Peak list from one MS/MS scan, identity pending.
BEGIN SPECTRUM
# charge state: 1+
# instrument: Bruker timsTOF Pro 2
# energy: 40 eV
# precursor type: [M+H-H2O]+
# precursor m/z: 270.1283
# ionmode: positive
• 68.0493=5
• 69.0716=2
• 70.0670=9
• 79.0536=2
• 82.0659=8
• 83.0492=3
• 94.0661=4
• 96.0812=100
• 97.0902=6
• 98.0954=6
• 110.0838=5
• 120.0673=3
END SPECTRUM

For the [M+H-H2O]+ case the neutral comes to 270.1283 + 17.0033 = 287.1316 Da.
Mass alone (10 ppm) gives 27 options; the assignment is C12H21N3O3S, error +4.3 ppm, RDBE 4.
Peak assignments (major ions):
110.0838 C6H10N2+, loss of C6H10NO2S
98.0954 C6H12N+, loss of C6H8N2O2S
97.0902 C6H11N+, loss of C6H9N2O2S
96.0812 C6H10N+, loss of C6H10N2O2S
94.0661 C6H8N+, loss of C6H12N2O2S
82.0659 C5H8N+, loss of C7H12N2O2S
70.0670 C4H8N+, loss of C8H12N2O2S
68.0493 C4H6N+, loss of C8H14N2O2S
Result: N-(2-cyclopropyl-2-hydroxyethyl)-N-methyl-2-(propan-2-yl)-1H-imidazole-4-sulfonamide | C12H21N3O3S | CC(C)c1nc(S(=O)(=O)N(C)CC(O)C2CC2)c[nH]1
Stereochemistry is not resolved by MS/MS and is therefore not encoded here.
